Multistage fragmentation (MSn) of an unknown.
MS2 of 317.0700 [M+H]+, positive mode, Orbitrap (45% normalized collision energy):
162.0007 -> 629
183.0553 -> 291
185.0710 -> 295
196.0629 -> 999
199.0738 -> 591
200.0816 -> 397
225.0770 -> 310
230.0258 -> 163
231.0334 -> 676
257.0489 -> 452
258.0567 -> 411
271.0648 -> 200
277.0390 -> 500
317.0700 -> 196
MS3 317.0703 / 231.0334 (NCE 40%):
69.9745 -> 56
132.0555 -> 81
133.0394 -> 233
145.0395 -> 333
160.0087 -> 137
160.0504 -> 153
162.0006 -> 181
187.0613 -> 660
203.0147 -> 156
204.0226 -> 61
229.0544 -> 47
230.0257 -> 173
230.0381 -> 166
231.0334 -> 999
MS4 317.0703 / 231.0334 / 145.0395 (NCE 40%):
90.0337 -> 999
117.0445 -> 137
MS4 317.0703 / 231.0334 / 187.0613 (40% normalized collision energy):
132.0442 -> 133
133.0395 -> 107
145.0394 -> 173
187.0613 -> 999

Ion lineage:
C14H13N4O3S+, minus C4H6O2 gives C10H7N4OS+, minus CS gives C9H7N4O+
Q: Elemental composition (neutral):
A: C14H12N4O3S
Q: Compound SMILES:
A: C=CCn1c(=O)c2ccccc2n2c(SCC(=O)O)nnc12
